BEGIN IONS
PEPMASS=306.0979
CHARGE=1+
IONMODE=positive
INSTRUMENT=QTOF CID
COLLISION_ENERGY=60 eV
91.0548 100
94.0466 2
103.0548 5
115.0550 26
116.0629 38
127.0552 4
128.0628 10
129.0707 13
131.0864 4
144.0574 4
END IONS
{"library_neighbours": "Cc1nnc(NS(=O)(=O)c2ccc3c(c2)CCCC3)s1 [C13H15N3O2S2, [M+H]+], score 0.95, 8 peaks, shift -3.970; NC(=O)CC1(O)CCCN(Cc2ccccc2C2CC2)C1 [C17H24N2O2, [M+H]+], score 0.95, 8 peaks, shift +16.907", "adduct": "[M+H]+", "neutral_mass": "305.0897", "candidate_formulas": "C8H21ClFN5S2 (-1.5 ppm), C8H12F5N5O2 (-1.6 ppm), C13H17F2NO3S (+3.0 ppm), C9H16F4N3O2P (-3.3 ppm); 44 CHNOPSFCl formulas within 10 ppm", "formula": "C13H17F2NO3S", "fragments": "91.0548 C7H7+", "groups": "alcohol; sulfonamide; benzene ring", "smiles": "O=S(=O)(NCC(F)(F)CO)c1ccc2c(c1)CCCC2", "name": "N-(2,2-difluoro-3-hydroxypropyl)-5,6,7,8-tetrahydronaphthalene-2-sulfonamide"}
